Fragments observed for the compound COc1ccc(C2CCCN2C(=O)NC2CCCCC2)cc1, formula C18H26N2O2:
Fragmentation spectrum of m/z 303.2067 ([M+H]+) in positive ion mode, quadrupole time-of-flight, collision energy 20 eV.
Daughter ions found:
70.066 76 = C4H8N+, 161.097 47 = C11H13O+, 178.123 25 = C11H16NO+, 195.150 21 = C11H19N2O+, 204.102 5 = C12H14NO2+, 303.208 100 = C18H27N2O2+
